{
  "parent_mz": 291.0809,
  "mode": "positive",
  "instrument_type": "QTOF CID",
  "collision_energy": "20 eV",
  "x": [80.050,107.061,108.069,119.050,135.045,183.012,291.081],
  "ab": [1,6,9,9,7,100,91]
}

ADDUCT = [M+H]+
NEUTRAL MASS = 290.0725
FORMULA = C14H14N2O3S
RDBE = 9
SMILES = CN(c1ccccn1)S(=O)(=O)c1ccc2c(c1)CCO2
